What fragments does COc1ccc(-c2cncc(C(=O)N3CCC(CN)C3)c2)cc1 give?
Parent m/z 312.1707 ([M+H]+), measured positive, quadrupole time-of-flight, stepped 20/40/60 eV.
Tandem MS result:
major	169.053 [C11H7NO+], 184.077 [C12H10NO+], 212.071 [C13H10NO2+], 312.171 [C18H22N3O2+]
moderate	141.058 [C10H7N+], 214.087 [C13H12NO2+]
minor	114.047, 127.055, 128.062, 140.050 [C10H6N+], 142.042, 143.074 [C10H9N+], 154.066 [C11H8N+], 157.066, 158.063, 171.069 [C11H9NO+]
CCS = 183.2
